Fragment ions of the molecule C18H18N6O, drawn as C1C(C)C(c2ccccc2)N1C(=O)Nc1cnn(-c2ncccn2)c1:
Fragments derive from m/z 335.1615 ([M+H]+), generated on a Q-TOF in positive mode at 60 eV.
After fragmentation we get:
m/z (Th)	Relative intensity	ion
79.0290	1.00	C4H3N2+
106.0403	0.97
188.0571	0.72	C8H6N5O+
133.0514	0.56
161.0462	0.49
132.0560	0.41
118.0526	0.23	C7H6N2+
105.0451	0.22
117.0449	0.18	C7H5N2+
91.0543	0.07	C7H7+
145.0509	0.07	C7H5N4+
120.0563	0.05
134.0350	0.05
118.0402	0.04
90.0339	0.04
78.0340	0.03	C5H4N+
108.0562	0.03
93.0453	0.02	C5H5N2+
CCS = 183.7
